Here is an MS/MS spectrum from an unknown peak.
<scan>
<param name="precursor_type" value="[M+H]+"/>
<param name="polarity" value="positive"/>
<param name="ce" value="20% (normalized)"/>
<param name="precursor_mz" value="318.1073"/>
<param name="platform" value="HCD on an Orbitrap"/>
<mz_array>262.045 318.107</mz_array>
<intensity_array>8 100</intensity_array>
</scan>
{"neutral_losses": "C4H8 (butene) to 262.045", "formula": "C16H16FN3OS", "smiles": "CC(C)(C)NC(=O)c1csc2nc(-c3ccc(F)cc3)cn12"}
